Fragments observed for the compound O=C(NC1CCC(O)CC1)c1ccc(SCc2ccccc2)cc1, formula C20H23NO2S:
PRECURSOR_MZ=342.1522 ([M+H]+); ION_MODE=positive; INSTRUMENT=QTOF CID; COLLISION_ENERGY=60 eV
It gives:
INTENSE [> 30 %]: 91.0545 [C7H7+], 135.9981 [C7H4OS+]
MODERATE [5–30 %]: 79.0544 [C6H7+], 81.0698 [C6H9+], 108.0033 [C6H4S+], 110.0186 [C6H6S+], 123.0262 [C7H7S+], 153.0248 [C7H7NOS+]
FAINT [≤ 5 %]: 65.0388 [C5H5+], 77.0387 [C6H5+], 149.0053 [C8H5OS+]
